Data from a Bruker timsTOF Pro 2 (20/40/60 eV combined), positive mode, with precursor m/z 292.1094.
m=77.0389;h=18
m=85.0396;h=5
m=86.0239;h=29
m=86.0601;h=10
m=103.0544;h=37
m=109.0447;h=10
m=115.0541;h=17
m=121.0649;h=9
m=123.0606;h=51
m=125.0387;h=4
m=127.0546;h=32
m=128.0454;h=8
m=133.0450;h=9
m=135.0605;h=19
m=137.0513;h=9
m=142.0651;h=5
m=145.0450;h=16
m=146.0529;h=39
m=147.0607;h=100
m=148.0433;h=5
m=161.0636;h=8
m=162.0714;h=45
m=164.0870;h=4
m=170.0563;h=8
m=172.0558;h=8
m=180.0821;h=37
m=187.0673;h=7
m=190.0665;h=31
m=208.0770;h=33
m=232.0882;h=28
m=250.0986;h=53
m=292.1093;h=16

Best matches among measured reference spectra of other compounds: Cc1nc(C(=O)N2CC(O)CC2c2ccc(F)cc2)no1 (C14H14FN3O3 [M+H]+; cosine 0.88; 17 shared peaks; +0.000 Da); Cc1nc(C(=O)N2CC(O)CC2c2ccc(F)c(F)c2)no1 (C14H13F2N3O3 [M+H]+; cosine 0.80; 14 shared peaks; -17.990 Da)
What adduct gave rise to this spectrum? [M+H]+
Which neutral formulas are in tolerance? C14H14FN3O3 (+0.7 ppm), C10H18F4NO2P (+3.4 ppm), C7H19FN3O6P (+8.8 ppm); 37 CHNOPSFCl formulas within 10 ppm
Formula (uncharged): C14H14FN3O3
Propose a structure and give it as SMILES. Cc1nc(C(=O)N2CC(O)CC2c2cccc(F)c2)no1
Structure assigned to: 5-(3-fluorophenyl)-1-(5-methyl-1,2,4-oxadiazole-3-carbonyl)pyrrolidin-3-ol
